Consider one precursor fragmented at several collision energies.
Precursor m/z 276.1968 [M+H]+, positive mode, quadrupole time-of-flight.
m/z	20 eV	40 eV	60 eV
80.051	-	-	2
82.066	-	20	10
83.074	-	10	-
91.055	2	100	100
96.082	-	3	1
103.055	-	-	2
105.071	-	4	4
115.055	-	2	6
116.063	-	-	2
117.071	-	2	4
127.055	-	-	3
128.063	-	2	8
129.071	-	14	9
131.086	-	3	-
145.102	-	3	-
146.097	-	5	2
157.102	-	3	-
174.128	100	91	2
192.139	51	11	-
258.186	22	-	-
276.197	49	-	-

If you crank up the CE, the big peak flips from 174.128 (C12H16N+) to 91.055 (C7H7+).
FORMULA: C17H25NO2
SMILES: CCC(C)C(=O)N1CCCC(CO)(c2ccccc2)C1
